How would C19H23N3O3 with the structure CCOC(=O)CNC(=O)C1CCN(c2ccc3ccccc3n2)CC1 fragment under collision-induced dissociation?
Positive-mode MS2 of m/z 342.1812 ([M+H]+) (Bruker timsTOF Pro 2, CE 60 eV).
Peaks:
HIGH: 128.050 [C9H6N+]; 157.076 [C10H9N2+]; 183.092 [C12H11N2+]. MID: 144.070 [C9H8N2+]; 169.077 [C11H9N2+]; 195.092 [C13H11N2+]; 209.108 [C14H13N2+].
